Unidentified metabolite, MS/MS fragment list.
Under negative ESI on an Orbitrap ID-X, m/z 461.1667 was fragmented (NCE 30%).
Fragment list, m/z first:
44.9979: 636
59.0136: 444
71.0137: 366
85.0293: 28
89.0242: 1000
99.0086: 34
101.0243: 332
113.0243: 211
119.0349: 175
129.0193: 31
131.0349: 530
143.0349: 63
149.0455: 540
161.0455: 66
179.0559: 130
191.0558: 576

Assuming [M+HCOO]-, what neutral mass results? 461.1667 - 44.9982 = 416.1685 Da.
5 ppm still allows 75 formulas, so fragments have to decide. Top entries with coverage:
C19H28O10 +0.6 ppm, 100%
C20H32O5S2 -1.5 ppm, 100%
C16H29FO11 -2.1 ppm, 100%
Fragment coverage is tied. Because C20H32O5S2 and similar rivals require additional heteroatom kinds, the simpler C19H28O10 is chosen (+0.6 ppm; RDBE 6).
Key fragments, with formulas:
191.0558 C7H11O6-, loss of C13H18O6
149.0455 C5H9O5-, loss of C15H20O7
131.0349 C5H7O4-, loss of C15H22O8
89.0242 C3H5O3-, loss of C17H24O9
44.9979 CHO2-, loss of C19H28O10
Fragment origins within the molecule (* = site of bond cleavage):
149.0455 *OC1OCC(O)C(O)C1O
131.0349 *C1OCC(O)C(O)C1O
Record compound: 2-Phenylethyl beta-primeveroside [C19H28O10] OC1COC(OCC2OC(OCCc3ccccc3)C(O)C(O)C2O)C(O)C1O
Assign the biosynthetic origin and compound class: Shikimates and Phenylpropanoids; Phenylethanoids (C6-C2)
What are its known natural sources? Rhodiola sacra, Rhodiola chrysanthemifolia, Helichrysum arenarium, among others
